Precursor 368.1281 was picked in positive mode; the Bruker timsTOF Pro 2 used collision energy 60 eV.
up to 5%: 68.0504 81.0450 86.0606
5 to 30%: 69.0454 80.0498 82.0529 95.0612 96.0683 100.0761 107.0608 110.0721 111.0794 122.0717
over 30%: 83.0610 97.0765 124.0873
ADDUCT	[M+H]+
FORMULA	C16H21N3O5S
RDBE	8
SMILES	COCCn1nc(C)c(NS(=O)(=O)c2ccc(C(=O)O)cc2C)c1C
